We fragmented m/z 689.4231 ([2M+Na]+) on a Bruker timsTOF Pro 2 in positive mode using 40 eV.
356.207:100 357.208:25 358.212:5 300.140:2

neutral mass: 333.2165
formula: C17H27N5O2
